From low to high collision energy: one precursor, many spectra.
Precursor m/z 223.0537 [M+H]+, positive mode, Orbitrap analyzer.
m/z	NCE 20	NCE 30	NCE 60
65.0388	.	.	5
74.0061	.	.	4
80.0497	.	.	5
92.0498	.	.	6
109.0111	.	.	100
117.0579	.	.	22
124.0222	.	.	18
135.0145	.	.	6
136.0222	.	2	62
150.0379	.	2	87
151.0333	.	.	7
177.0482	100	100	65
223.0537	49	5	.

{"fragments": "177.0482 C9H9N2S+", "formula": "C10H10N2O2S", "smiles": "Cc1nc(-c2cc(C(=O)O)n(C)c2)cs1"}
